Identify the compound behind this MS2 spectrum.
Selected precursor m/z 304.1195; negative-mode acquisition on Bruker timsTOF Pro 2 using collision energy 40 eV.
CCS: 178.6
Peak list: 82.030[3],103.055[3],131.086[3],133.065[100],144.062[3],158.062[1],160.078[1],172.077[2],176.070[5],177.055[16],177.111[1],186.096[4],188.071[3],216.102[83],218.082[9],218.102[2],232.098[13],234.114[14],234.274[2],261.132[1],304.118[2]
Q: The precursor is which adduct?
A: [M-H]-
Q: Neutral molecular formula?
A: C16H19NO5
Q: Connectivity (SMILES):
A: CC1CN(C(=O)c2ccc3c(c2)CCOC3)CC(C(=O)O)O1
